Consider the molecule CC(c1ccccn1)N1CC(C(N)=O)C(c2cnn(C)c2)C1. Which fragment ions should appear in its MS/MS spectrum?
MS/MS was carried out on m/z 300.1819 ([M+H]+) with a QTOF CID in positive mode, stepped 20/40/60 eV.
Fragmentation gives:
{(300.1830 999) = C16H22N5O+,(283.1564 103) = C16H19N4O+,(221.1402 301) = C11H17N4O+,(195.1245 138) = C9H15N4O+,(178.0981 139) = C9H12N3O+,(176.1188 29) = C10H14N3+,(166.0979 40) = C8H12N3O+,(150.1031 75) = C8H12N3+,(149.0715 43) = C8H9N2O+,(136.0877 83) = C7H10N3+,(135.0922 68) = C8H11N2+,(133.0764 75) = C8H9N2+,(124.0874 69) = C6H10N3+,(121.0760 46) = C7H9N2+,(109.0767 38) = C6H9N2+,(106.0656 765) = C7H8N+,(95.0610 172) = C5H7N2+,(94.0658 26) = C6H8N+,(80.0501 79) = C5H6N+,(78.0345 176) = C5H4N+}
